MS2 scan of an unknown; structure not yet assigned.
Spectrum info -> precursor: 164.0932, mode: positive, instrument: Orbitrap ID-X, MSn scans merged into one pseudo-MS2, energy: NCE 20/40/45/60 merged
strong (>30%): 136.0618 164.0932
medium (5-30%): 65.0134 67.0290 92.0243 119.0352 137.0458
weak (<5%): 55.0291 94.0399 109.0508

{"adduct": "[M+H]+", "neutral_losses": "C2H4 (ethylene) to 136.0618", "formula": "C7H9N5", "rdbe": "6", "class": "Purines and purine derivatives", "groups": "imidazole, pyrimidine", "name": "9-Ethyladenine", "smiles": "CCn1cnc2c(N)ncnc21"}
